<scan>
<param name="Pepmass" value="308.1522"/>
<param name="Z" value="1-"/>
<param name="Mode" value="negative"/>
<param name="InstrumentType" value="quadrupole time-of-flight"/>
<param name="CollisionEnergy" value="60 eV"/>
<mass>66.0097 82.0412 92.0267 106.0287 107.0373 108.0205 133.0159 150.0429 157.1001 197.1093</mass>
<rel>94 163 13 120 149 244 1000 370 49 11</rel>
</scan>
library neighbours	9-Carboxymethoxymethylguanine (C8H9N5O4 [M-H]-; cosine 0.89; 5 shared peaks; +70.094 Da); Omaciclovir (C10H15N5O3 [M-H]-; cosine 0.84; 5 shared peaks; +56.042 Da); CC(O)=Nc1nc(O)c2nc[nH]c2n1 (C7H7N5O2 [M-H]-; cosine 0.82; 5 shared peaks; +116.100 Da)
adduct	[M-H]-
candidate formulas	C17H19N5O (+1.7 ppm), C13H24FNO6 (+2.3 ppm), C16H24ClN3O (-4.2 ppm), C14H25F2NO2S (+6.7 ppm), C13H25ClFN3O2 (-7.9 ppm); 21 CHNOPSFCl formulas within 10 ppm
formula	C17H19N5O
smiles	CC(C)c1ccc2c(c1)C(Nc1nc(=O)c3cn[nH]c3[nH]1)CC2
name	6-{[6-(propan-2-yl)-2,3-dihydro-1H-inden-1-yl]amino}-1H,4H,7H-pyrazolo[3,4-d]pyrimidin-4-one
